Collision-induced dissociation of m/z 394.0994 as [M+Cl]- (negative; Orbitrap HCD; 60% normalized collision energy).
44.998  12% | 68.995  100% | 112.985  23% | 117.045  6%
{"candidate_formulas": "C17H23ClFNO4 (+0.1 ppm), C18H21N3O3S (-1.0 ppm), C13H21F4N3O2S (+2.6 ppm), C26H17NO (-2.8 ppm); 39 CHNOPSFCl formulas within 5 ppm", "formula": "C18H21N3O3S", "groups": "amide, methoxy, benzene ring, pyridine", "smiles": "COc1cccnc1C(=O)Nc1cccc(CN=S2(=O)CCCC2)c1"}
